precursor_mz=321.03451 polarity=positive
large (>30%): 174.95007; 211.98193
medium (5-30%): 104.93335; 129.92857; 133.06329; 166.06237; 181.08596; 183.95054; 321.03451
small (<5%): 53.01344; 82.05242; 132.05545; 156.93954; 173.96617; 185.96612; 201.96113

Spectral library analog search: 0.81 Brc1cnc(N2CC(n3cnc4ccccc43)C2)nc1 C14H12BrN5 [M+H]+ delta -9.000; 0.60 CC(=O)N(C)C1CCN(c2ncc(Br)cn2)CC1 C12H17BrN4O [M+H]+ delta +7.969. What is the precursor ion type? [M+H]+. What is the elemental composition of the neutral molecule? C13H13BrN4O. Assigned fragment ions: 211.98193 C7H7BrN3+, 183.95054 C5H3BrN3+, 133.06329 C7H7N3+. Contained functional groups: pyridine; pyrimidine; aryl bromide. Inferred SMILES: Cc1cc(OC2CN(c3ncc(Br)cn3)C2)ccn1. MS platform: Orbitrap ID-X, MSn scans merged into one pseudo-MS2. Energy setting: stepped or merged NCE 20/30/40/60.
